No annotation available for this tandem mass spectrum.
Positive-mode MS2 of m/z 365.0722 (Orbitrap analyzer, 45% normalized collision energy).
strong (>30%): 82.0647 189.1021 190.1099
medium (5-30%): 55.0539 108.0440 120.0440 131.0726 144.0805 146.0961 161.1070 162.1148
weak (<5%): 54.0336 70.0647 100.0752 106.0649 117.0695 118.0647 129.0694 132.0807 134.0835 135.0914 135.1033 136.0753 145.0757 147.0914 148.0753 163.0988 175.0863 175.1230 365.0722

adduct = [M+H]+
formula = C17H17ClN2O3S
smiles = O=C1CCCCN1c1ccc(NS(=O)(=O)c2ccccc2Cl)cc1
